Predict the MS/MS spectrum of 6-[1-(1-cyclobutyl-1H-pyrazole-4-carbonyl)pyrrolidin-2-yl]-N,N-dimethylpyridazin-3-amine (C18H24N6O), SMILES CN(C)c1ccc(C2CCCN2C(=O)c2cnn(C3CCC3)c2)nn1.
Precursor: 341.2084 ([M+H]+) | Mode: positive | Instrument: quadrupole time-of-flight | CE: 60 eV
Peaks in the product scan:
s (>30%):
95.024 [C4H3N2O+]	118.053 [C7H6N2+]	131.061 [C8H7N2+]	132.068 [C8H8N2+]	133.078 [C8H9N2+]	160.087 [C9H10N3+]	161.095	176.118 [C10H14N3+]
